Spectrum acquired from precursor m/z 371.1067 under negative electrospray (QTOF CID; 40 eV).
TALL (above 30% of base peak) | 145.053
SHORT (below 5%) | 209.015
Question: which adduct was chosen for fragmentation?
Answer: [M-H]-
Question: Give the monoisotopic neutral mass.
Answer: 372.1144
Question: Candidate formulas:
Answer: C19H20N2O4S (-1.1 ppm), C16H19ClF2N4O2 (-6.7 ppm), C18H23Cl2FN2O (-8.5 ppm), C13H26FN2O3PS2 (+8.9 ppm); 129 CHNOPSFCl formulas within 10 ppm
Question: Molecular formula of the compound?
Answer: C19H20N2O4S
Question: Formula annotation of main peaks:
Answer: 209.015 C9H7NO3S-, 145.053 C9H7NO-
Question: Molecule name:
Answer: 5-[(2,6-dimethyl-3,4-dihydro-2H-1,4-benzoxazin-4-yl)sulfonyl]-1-methyl-2,3-dihydro-1H-indol-2-one
Question: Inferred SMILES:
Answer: Cc1ccc2c(c1)N(S(=O)(=O)c1ccc3c(c1)CC(=O)N3C)CC(C)O2
